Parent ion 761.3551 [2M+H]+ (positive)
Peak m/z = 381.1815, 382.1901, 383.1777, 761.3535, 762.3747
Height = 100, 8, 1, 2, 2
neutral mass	380.1736
formula	C22H24N2O4
instrument	Bruker timsTOF Pro 2
collision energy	20 eV
ccs	262.2
